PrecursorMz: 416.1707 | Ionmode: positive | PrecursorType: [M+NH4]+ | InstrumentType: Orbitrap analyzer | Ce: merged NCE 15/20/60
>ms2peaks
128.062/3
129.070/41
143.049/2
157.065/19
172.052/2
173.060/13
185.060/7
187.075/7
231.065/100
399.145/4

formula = C22H22O7
fragments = 399.145 C22H23O7+; 231.065 C13H11O4+; 187.075 C12H11O2+; 185.060 C12H9O2+; 173.060 C11H9O2+; 157.065 C11H9O+; 129.070 C10H9+
class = Lignans, neolignans and related compounds > Lignan lactones
groups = lactone, methoxy, benzene ring
smiles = COc1cc(C2c3cc4c(cc3CC3COC(=O)C32)OCO4)cc(OC)c1OC
name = Deoxypodophyllotoxin
